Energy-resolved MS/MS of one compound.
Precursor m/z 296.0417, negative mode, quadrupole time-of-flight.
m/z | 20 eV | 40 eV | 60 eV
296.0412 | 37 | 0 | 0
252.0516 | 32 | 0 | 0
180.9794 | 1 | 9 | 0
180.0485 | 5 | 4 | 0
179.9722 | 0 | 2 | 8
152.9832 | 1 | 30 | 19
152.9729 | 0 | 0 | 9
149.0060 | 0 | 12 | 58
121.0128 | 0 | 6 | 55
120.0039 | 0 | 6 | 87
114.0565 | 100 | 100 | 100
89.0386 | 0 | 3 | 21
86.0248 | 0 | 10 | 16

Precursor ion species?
[M-H]-
Formula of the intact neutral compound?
C13H15NO3S2
Structure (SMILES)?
c1cc2c(s1)CCSC2C(=O)N(CC(=O)O)C1CC1
